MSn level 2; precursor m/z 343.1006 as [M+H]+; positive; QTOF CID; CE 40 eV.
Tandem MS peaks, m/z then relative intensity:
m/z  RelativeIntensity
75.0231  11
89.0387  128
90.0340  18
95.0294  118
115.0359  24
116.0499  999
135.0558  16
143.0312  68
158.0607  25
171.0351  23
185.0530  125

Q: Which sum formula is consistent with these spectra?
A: C17H12F2N4O2
Q: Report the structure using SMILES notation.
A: N#Cc1cccc(CNc2nnc(-c3cccc(OC(F)F)c3)o2)c1
